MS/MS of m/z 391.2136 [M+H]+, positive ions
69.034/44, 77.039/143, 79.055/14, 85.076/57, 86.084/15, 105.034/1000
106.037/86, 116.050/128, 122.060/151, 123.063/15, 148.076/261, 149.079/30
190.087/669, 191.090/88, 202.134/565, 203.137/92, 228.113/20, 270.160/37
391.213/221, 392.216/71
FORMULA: C23H26N4O2
SMILES: c1cc(C#N)ccc1CN1CCN(C(=O)CC(C)NC(=O)c2ccccc2)CC1
INSTRUMENT: Bruker timsTOF Pro 2
COLLISION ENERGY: stepped 20/40/60 eV
CCS: 196.0
